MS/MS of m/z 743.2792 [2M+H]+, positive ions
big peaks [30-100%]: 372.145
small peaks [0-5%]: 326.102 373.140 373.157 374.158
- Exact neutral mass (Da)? 371.1369
- So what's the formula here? C20H21NO6
- Structure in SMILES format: C1CCOc2cc(NC(=O)COc3ccc(C(=O)OCC)cc3)ccc2O1
- Which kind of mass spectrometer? Bruker timsTOF Pro 2
- CE: 20 eV
- Collision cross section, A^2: 280.5
